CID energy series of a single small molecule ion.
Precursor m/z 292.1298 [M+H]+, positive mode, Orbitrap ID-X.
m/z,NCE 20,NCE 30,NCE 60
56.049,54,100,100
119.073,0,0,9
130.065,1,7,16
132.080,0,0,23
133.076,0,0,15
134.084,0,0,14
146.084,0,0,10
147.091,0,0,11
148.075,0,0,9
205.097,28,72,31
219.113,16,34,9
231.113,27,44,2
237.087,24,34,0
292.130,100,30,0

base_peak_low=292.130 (C14H18N3O4+); base_peak_high=56.049 (C3H6N+)
{"formula": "C14H17N3O4", "smiles": "NCC1CN(c2ccc(N3CCOCC3=O)cc2)C(=O)O1"}
